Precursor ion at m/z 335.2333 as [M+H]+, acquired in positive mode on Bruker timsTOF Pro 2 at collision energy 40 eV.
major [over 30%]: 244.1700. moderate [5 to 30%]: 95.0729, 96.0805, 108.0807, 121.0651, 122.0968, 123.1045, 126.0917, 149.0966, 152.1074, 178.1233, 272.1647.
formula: C19H30N2O3
smiles: CCc1cccc(OCCN2CCCC(O)(CC(=O)N(C)C)C2)c1
